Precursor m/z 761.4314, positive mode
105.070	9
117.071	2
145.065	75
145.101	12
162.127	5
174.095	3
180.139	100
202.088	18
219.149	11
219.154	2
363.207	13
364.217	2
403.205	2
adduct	[2M+H]+
formula	C23H28N2O3
smiles	Cc1ccc(CC(CO)CNC(=O)CNC(=O)c2ccc3c(c2)CCC3)cc1
instrument	Bruker timsTOF Pro 2
collision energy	60 eV
ccs	278.2
